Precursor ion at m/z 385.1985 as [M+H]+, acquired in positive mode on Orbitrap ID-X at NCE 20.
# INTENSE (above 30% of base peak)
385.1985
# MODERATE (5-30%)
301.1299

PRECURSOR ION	C19H25N6O3+
FORMULA	C19H24N6O3
RDBE	11
SMILES	CCn1c(N2CCC(c3nc(C(C)C)no3)CC2)nc2cc(C(=O)O)cnc21
